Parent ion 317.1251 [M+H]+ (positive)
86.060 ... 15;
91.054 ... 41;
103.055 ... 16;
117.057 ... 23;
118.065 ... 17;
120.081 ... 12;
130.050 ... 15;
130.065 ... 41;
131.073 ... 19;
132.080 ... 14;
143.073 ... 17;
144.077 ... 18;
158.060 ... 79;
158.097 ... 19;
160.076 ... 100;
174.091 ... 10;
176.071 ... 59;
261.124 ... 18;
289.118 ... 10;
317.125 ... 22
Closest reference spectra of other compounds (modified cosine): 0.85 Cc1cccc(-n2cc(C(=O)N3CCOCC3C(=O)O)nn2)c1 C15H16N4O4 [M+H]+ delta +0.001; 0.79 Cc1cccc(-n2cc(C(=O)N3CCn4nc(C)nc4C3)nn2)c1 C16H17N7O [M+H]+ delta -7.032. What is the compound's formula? C15H16N4O4. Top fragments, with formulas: 130.050 C5H8NO3+; 91.054 C7H7+; 86.060 C4H8NO+. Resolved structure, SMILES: Cc1cccc(-n2cc(C(=O)N3CCOC(C(=O)O)C3)nn2)c1. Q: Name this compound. 4-[1-(3-methylphenyl)-1H-1,2,3-triazole-4-carbonyl]morpholine-2-carboxylic acid. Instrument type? Bruker timsTOF Pro 2. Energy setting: stepped 20/40/60 eV. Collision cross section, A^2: 174.1.
